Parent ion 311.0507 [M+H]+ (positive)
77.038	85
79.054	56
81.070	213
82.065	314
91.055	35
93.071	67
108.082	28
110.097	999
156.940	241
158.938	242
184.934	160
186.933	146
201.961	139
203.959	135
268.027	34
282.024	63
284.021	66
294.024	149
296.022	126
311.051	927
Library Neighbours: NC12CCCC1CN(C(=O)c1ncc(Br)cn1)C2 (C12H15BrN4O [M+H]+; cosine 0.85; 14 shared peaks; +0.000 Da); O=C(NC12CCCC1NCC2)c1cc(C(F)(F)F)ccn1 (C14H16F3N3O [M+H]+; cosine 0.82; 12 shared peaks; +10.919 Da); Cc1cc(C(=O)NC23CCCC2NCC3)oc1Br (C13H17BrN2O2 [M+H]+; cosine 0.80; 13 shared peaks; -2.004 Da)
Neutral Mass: 310.0429
Formula: C12H15BrN4O
Fragments: 156.940 C4H2BrN2+, 110.097 C7H12N+, 82.065 C5H8N+
Smiles: O=C(NC1CCNC12CCC2)c1ncc(Br)cn1
Instrument: Bruker timsTOF Pro 2
Collision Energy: 20/40/60 eV combined
Ccs: 163.3
